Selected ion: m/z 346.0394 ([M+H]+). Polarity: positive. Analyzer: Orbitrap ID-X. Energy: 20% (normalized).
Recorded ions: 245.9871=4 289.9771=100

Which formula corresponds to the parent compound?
C12H16BrN3O4
Major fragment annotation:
289.9771 C8H9BrN3O4+; 245.9871 C7H9BrN3O2+
Canonical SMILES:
CC(C)(C)OC(=O)N1CCn2c(nc(Br)c2C(=O)O)C1
